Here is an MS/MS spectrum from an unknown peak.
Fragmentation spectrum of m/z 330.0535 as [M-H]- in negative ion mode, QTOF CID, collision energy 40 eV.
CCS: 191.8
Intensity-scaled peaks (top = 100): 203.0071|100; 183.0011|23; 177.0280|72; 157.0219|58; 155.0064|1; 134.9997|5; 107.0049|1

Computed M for [M-H]-: 330.0535 + 1.0073 = 331.0608
Accurate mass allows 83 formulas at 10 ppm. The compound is C13H12F3N3O2S (+1.6 ppm, 8 rings plus double bonds).
Here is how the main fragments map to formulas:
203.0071 C7H2F3N2O2-, loss of C6H9NS
183.0011 C7HF2N2O2-, loss of C6H10FNS
177.0280 C6H4F3N2O-, loss of C7H7NOS
157.0219 C6H3F2N2O-, loss of C7H8FNOS
Answer: 1-[2-oxo-5-(trifluoromethyl)-1,2-dihydropyridin-3-yl]-3-[2-(thiophen-3-yl)ethyl]urea; C13H12F3N3O2S; O=C(NCCc1ccsc1)Nc1cc(C(F)(F)F)c[nH]c1=O
